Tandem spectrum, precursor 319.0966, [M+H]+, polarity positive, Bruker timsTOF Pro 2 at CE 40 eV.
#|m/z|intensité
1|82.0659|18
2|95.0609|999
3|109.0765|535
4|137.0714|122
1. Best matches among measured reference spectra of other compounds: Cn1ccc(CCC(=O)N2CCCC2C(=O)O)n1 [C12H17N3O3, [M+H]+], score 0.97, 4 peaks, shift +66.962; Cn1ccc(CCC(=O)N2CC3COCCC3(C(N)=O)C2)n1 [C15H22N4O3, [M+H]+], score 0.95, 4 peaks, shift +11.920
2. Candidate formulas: C13H14N6O2S (-1.8 ppm), C15H15ClN4O2 (+3.0 ppm), C13H16F6S (+5.1 ppm); 74 CHNOPSFCl formulas within 10 ppm
3. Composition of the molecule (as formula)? C15H15ClN4O2
4. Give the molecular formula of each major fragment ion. 109.0765 C6H9N2+, 95.0609 C5H7N2+
5. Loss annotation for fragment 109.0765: C9H7ClN2O2
6. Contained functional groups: methoxy; benzene ring; pyrazole; aryl chloride
7. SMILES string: COc1c(Cl)cccc1-c1noc(CCc2ccn(C)n2)n1
8. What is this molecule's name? 3-(3-chloro-2-methoxyphenyl)-5-[2-(1-methyl-1H-pyrazol-3-yl)ethyl]-1,2,4-oxadiazole
